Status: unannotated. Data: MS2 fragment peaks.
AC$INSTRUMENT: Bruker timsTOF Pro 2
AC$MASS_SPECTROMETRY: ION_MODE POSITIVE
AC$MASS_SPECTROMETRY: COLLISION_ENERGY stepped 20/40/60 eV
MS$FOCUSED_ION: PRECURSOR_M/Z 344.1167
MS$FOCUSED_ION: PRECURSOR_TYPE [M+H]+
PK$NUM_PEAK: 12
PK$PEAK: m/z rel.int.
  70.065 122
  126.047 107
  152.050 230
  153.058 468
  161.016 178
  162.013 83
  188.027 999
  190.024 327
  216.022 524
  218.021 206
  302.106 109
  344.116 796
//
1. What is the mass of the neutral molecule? 343.1088
2. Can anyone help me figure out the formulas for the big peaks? 216.022 C12H7ClNO+; 188.027 C11H7ClN+; 153.058 C11H7N+
3. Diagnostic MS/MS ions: 70.065 = pyrrolinium (proline/pyrrolidine immonium)
4. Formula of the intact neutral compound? C18H18ClN3O2
5. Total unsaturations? 11
6. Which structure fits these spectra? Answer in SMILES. CC(=O)NC1CCN(C(=O)c2cncc(-c3ccc(Cl)cc3)c2)C1
